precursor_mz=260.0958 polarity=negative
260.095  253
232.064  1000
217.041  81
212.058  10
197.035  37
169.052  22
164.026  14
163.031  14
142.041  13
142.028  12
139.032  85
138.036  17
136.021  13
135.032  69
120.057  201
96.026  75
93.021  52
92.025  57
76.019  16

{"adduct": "[M-H]-", "neutral_mass": "261.1026", "formula": "C12H12FN5O", "fragments": "232.064 C10H7FN5O-; 139.032 C6H4FN2O-; 120.057 C6H6N3-", "rdbe": "9", "groups": "amide; pyridine; aryl fluoride", "smiles": "O=C(NC1(c2nnc[nH]2)CCC1)c1cncc(F)c1", "instrument": "Bruker timsTOF Pro 2", "collision_energy": "stepped 20/40/60 eV", "ccs": "156.1"}
